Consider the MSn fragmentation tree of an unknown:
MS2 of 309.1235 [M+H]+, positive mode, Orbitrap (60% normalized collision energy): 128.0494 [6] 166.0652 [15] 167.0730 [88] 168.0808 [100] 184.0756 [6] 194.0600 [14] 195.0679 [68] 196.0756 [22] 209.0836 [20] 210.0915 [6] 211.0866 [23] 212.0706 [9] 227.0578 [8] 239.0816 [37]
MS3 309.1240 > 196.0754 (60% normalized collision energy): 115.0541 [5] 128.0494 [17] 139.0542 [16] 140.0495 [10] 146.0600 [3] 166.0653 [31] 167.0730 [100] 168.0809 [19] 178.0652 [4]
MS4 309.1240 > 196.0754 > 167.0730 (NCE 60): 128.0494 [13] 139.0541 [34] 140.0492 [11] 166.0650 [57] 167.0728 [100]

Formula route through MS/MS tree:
C18H17N2O3+ -(C5H7NO2)-> C13H10NO+ -(CHO)-> C12H9N+
FORMULA: C18H16N2O3
SMILES: O=C(NC1CCOC1)c1cc(-c2ccco2)nc2ccccc12
